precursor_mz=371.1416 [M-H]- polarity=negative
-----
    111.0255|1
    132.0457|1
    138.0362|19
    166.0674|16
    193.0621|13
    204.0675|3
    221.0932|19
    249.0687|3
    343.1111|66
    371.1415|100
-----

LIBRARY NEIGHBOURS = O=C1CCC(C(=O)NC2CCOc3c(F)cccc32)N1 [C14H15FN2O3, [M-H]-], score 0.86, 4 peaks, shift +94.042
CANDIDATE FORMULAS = C20H21FN2O4 (+0.9 ppm), C15H24F4N2O2S (-1.6 ppm), C10H20ClF3N10 (-6.5 ppm), C13H24N8OS2 (-6.9 ppm), C10H25N6O7P (-9.0 ppm); 99 CHNOPSFCl formulas within 10 ppm
FORMULA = C20H21FN2O4
SMILES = CCOc1ccccc1C(=O)NCC(=O)NC1CCOc2c(F)cccc21
INSTRUMENT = Bruker timsTOF Pro 2
COLLISION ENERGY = 20 eV
CCS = 188.2
